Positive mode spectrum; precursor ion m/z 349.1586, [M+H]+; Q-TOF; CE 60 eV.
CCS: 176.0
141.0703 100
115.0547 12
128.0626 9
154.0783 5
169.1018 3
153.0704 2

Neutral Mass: 348.1508
Candidate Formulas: C18H24N2O3S (+1.6 ppm), C11H18F6N6 (+4.6 ppm), C13H24F4N2O2S (+5.3 ppm), C14H20N8OS (+9.3 ppm); 68 CHNOPSFCl formulas within 10 ppm
Formula: C18H24N2O3S
Fragments: 154.0783 C12H10+; 141.0703 C11H9+; 128.0626 C10H8+
Smiles: CC(Cc1ccc2ccccc2c1)NC(=O)C(C)(C)NS(C)(=O)=O
